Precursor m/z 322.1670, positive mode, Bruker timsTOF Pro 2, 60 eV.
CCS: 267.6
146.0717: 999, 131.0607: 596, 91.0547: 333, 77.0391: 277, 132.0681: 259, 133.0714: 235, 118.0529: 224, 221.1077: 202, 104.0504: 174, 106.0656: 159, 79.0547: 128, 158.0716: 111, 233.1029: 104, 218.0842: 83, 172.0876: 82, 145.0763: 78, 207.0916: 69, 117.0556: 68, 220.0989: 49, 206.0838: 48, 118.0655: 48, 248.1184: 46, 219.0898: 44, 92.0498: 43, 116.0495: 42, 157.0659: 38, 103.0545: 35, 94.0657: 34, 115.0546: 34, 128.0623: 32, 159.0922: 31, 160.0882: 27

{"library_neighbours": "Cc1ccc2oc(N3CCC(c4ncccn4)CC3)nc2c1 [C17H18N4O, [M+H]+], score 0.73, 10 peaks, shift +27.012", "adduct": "[M+H]+", "candidate_formulas": "C18H19N5O (+2.4 ppm), C12H21F2N5O3 (-4.7 ppm), C14H25ClFN3O2 (-6.9 ppm); 26 CHNOPSFCl formulas within 10 ppm", "formula": "C18H19N5O", "fragments": "118.0655 C8H8N+, 117.0556 C8H7N+, 116.0495 C8H6N+, 106.0656 C7H8N+, 104.0504 C7H6N+, 91.0547 C7H7+, 79.0547 C6H7+, 77.0391 C6H5+", "smiles": "Cc1ccc(-n2nnnc2N2CCOC(c3ccccc3)C2)cc1", "name": "4-[1-(4-methylphenyl)-1H-1,2,3,4-tetrazol-5-yl]-2-phenylmorpholine"}
